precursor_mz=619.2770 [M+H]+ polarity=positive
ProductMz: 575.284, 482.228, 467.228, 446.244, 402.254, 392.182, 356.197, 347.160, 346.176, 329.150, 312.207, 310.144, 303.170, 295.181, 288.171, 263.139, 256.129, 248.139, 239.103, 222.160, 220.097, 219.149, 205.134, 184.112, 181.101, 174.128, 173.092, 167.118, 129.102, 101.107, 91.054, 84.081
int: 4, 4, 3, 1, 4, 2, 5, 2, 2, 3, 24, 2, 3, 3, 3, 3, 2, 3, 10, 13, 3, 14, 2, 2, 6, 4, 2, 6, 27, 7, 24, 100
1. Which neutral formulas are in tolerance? C33H38N4O8 (+1.2 ppm), C27H40ClN10O3P (-2.2 ppm), C34H45ClF2N2S2 (+2.7 ppm); 318 CHNOPSFCl formulas within 5 ppm
2. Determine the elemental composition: C33H38N4O8
3. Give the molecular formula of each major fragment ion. 312.207 C19H26N3O+, 129.102 C6H13N2O+, 84.081 C5H10N+
4. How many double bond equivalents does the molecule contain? 17
5. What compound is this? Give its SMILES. O=C(CCC(NC(=O)OCc1ccccc1)C(=O)O)NCCCCC(NC(=O)OCc1ccccc1)C(=O)Nc1ccccc1
6. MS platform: Orbitrap ID-X
7. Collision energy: NCE 20%
